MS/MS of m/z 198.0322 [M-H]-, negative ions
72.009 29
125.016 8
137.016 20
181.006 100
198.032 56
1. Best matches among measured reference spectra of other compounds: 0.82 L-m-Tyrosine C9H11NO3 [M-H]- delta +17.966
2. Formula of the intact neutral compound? C9H10ClNO2
3. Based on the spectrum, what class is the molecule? Organic acids and derivatives > Carboxylic acids and derivatives > Amino acids, peptides, and analogues
4. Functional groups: carboxylic acid; primary amine; benzene ring; aryl chloride
5. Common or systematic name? Fenclonine
6. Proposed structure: NC(Cc1ccc(Cl)cc1)C(=O)O
7. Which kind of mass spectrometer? Orbitrap ID-X
8. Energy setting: 20% (normalized)
